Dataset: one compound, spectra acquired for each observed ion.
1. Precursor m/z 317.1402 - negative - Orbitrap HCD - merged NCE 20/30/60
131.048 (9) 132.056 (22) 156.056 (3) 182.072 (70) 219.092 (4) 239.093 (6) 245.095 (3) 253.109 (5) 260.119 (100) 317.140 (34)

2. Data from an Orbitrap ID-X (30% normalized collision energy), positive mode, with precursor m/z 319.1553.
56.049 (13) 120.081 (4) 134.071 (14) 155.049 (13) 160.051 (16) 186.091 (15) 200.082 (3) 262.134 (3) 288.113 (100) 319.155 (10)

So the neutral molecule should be 318.1475 from 317.1402 as [M-H]-; 318.1480 from 319.1553 as [M+H]+.
1. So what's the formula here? C19H18N4O
2. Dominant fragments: from the [M+H]+ precursor, 288.113 C18H14N3O+, 186.091 C12H12NO+, 155.049 C11H7O+, 134.071 C7H8N3+, 56.049 C3H6N+
3. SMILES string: CNC(=O)C1=C(C)Nc2nc3ccccc3n2C1c1ccccc1
